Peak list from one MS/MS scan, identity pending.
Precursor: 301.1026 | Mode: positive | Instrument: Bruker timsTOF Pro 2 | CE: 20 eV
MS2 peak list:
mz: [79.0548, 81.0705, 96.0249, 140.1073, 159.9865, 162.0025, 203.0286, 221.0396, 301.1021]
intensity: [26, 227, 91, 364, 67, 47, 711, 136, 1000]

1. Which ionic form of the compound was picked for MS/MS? [M+H]+
2. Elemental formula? C13H17FN2O3S
3. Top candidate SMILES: O=S(=O)(c1cncc(F)c1)N1CCOCC12CCCC2
